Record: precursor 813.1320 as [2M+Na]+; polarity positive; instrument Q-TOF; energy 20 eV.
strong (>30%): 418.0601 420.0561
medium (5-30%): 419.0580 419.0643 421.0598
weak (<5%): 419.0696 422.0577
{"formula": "C17H18ClN3O4S"}
